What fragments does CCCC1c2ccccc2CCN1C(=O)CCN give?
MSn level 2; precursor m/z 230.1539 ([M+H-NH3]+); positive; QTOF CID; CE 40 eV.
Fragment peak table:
- below 5%: 159.115 129.070 142.067 105.070 130.066
- 5-30%: 91.055 131.086
- above 30% of base peak: 117.070 115.055
CCS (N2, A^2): 153.3
